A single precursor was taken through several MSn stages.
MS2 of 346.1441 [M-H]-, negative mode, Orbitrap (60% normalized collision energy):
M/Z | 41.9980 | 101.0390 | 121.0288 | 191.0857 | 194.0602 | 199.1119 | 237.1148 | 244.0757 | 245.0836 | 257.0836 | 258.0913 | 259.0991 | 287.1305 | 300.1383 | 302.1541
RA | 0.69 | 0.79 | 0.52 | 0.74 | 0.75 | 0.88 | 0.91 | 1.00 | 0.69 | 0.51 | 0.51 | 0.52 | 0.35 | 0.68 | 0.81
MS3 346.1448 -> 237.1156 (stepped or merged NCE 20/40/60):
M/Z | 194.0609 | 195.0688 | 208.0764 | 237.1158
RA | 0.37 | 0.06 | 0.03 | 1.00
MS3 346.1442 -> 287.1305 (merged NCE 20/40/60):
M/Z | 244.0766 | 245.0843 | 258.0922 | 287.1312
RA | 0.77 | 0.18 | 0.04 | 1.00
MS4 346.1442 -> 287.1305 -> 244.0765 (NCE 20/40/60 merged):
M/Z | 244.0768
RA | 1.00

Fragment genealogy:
C22H20NO3- -(C6H5O2)-> C16H15NO-
C22H20NO3- -(C2H3O2)-> C20H17NO- -(C3H7)-> C17H10NO-
{"formula": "C22H21NO3", "smiles": "CCCCc1c(O)[nH]c(-c2ccccc2)c(C(=O)c2ccccc2)c1=O"}
